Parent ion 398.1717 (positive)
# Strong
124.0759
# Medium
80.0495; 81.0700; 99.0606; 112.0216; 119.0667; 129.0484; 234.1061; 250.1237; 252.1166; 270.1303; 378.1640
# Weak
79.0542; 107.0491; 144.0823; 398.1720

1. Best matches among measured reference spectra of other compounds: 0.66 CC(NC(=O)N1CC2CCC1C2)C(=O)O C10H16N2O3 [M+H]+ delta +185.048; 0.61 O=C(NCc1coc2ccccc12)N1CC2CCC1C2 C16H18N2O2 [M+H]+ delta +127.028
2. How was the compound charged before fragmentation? [M+H]+
3. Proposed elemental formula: C19H25F2N3O2S
4. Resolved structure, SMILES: C1(C(=O)N2C3CCC2C(C(=O)NCc2nc(C)cs2)C3)CCC(F)(F)CC1
5. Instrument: Bruker timsTOF Pro 2
6. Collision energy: 40 eV
7. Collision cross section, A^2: 189.2
